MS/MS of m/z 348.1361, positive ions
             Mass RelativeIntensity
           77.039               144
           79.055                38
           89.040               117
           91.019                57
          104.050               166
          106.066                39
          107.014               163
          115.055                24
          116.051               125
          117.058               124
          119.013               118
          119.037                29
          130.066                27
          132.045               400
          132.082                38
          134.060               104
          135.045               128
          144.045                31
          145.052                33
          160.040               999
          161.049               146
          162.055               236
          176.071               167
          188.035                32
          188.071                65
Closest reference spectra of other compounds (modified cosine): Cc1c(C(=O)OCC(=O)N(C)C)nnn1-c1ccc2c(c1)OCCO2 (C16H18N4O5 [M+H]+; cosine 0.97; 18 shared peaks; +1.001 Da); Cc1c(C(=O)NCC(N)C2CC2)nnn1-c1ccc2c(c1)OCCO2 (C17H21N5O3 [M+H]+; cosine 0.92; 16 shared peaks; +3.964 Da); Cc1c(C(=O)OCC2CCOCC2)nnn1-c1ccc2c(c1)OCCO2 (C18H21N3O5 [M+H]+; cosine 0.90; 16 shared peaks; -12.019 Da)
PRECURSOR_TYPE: [M+H]+
Exact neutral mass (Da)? 347.1281
Proposed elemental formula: C17H18FN3O4
Annotate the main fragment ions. 135.045 C8H7O2+; 89.040 C4H6FO+
Structure, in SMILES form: Cc1c(C(=O)OCC2CC(F)C2)nnn1-c1ccc2c(c1)OCCO2
Which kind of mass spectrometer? Bruker timsTOF Pro 2
CE: 60 eV
CCS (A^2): 187.9
